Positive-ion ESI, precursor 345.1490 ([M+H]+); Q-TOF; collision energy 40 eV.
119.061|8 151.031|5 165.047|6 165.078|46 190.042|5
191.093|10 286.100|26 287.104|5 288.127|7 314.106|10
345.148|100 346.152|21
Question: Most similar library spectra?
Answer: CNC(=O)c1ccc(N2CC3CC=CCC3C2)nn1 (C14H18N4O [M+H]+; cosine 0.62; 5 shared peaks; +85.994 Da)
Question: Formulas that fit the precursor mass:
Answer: C18H21ClN4O (+3.9 ppm), C14H26ClFO6 (+4.4 ppm), C11H15F3N10 (-4.7 ppm), C18H29ClS2 (+5.2 ppm), C21H17FN4 (-5.8 ppm); 69 CHNOPSFCl formulas within 10 ppm
Question: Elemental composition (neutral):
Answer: C18H21ClN4O
Question: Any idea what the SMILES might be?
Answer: CNC(=O)c1ccc(N2CCC(C)(c3cccc(Cl)c3)CC2)nn1
